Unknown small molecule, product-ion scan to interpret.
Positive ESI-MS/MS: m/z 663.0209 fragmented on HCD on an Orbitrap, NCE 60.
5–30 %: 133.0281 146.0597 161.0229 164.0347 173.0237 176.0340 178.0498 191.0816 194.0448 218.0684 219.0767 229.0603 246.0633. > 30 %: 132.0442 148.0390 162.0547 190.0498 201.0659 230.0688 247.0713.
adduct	[M+H]+
formula	C27H22N2O10S4
smiles	COc1ccc(C(=O)OC2C=COC=C3C2N2C(=O)C4SSSSC2(C(=O)N4C)C3O)cc1Oc1cc(C=O)ccc1O
name	Secoemestrin C
reported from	Aspergillus foveolatus
